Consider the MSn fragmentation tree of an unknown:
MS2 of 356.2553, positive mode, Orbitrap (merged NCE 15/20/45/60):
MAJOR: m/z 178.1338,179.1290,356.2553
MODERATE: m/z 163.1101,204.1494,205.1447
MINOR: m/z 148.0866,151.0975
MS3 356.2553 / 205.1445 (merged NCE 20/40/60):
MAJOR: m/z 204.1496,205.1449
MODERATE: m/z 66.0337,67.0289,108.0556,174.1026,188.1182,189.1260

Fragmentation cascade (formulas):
C19H30N7+, minus C8H13N3 gives C11H17N4+
{"adduct": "[M+H]+", "formula": "C19H29N7", "name": "2-[4-(6-tert-butylpyridazin-3-yl)piperazin-1-yl]-N-ethyl-6-methylpyrimidin-4-amine", "smiles": "CCNc1cc(C)nc(N2CCN(c3ccc(C(C)(C)C)nn3)CC2)n1"}
